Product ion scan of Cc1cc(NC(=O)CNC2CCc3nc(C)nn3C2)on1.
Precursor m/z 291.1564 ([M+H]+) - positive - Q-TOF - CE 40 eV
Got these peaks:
68.050 6 C4H6N+
82.029 10 C4H4NO+
82.065 7 C5H8N+
99.056 8 C4H7N2O+
110.072 17 C5H8N3+
136.088 100 C7H10N3+
138.102 8 C7H12N3+
165.115 38 C8H13N4+
Ion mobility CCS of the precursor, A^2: 162.9
